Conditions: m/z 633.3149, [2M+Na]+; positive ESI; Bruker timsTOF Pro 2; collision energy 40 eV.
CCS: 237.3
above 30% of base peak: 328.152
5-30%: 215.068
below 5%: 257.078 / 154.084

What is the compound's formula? C17H23NO4
Major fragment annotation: 328.152 C17H23NNaO4+
Substructures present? carboxylic acid; amide; benzene ring
Structural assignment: CC(C)N(CCC(=O)O)C(=O)c1cccc2c1OC(C)(C)C2
